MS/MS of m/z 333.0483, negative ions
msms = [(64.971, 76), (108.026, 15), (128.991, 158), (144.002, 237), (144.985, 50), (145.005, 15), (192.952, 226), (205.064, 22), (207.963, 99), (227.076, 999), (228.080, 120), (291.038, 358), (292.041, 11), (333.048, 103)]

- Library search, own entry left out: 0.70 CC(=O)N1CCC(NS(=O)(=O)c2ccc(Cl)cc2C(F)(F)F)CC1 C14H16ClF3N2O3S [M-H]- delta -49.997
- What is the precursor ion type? [M-H]-
- Which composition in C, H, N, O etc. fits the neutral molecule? C13H16ClFN2O3S
- Parent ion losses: C2H2O (ketene) to 291.038
- Which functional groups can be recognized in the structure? amide; sulfonamide; benzene ring; pyrrolidine; aryl fluoride; aryl chloride
- Annotation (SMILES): CC(=O)N1CCC(CNS(=O)(=O)c2cc(F)cc(Cl)c2)C1
- Name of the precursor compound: N-[(1-acetylpyrrolidin-3-yl)methyl]-3-chloro-5-fluorobenzene-1-sulfonamide
- Instrument: Bruker timsTOF Pro 2
- Which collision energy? 40 eV
- CCS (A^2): 175.1
